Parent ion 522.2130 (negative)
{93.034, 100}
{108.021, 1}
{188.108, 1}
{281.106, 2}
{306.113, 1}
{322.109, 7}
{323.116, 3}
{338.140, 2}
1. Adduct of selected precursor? [M+HCOO]-
2. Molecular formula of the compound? C28H31NO6
3. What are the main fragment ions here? 323.116 C19H17NO4-; 322.109 C19H16NO4-; 93.034 C6H5O-
4. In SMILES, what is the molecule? COc1ccc(C2C(C(=O)OCCOc3ccccc3)=C(C)NC3=C2C(=O)CC(C)(C)C3)cc1O
5. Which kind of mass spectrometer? Orbitrap ID-X
6. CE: NCE 60
